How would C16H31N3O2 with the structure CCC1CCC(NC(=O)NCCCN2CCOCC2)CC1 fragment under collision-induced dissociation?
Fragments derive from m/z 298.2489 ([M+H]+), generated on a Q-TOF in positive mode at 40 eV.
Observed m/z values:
- [69.0704,0.03] C5H9+
- [73.0398,0.05] C2H5N2O+
- [100.0759,0.28] C5H10NO+
- [101.0713,0.25] C4H9N2O+
- [102.0916,0.05] C5H12NO+
- [126.0917,0.06] C7H12NO+
- [127.0881,0.03] C6H11N2O+
- [128.1073,0.35] C7H14NO+
- [145.1337,0.04] C7H17N2O+
- [171.1133,1.00] C8H15N2O2+
- [211.1810,0.30] C12H23N2O+
Ion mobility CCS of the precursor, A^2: 178.9
